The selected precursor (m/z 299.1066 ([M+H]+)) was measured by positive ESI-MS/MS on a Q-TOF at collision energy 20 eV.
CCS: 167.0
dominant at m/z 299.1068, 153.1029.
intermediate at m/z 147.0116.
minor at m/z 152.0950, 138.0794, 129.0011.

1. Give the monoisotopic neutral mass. 298.0987
2. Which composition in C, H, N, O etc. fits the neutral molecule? C13H18N2O4S
3. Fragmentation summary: 153.1029 C8H13N2O+; 147.0116 C5H7O3S+; 129.0011 C5H5O2S+
4. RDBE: 6
5. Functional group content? amide, sulfone, methoxy, pyridine
6. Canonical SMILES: CCN(C(=O)C1CCS(=O)(=O)C1)c1ccc(OC)nc1
